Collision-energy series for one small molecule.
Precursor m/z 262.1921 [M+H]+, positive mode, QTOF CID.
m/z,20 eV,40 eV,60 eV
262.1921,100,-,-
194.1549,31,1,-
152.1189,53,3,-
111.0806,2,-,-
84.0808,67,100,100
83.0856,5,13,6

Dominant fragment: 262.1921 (C15H24N3O+) at low energy, 84.0808 (C5H10N+) at high energy.
{"fragments": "194.1549 C12H20NO+, 152.1189 C8H14N3+, 84.0808 C5H10N+, 83.0856 C6H11+", "formula": "C15H23N3O", "smiles": "O=C(CC1CCCC1)N1CCCC(n2cccn2)C1"}
